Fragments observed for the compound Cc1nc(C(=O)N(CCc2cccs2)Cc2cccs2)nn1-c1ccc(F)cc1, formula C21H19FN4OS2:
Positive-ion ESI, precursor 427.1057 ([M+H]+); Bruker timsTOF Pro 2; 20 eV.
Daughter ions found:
mid (5 to 30%)	204.0574 [C10H7FN3O+]	207.0303	343.1026 [C17H16FN4OS+]
high (over 30%)	97.0113	221.0839 [C10H10FN4O+]	427.1069 [C21H20FN4OS2+]
